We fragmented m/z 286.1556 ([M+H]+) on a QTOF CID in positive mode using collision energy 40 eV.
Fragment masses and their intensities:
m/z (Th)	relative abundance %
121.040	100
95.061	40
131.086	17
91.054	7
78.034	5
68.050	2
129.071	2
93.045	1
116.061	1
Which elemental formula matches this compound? C16H19N3O2. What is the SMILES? O=C(Nc1cccnc1)NC(CCCO)c1ccccc1.
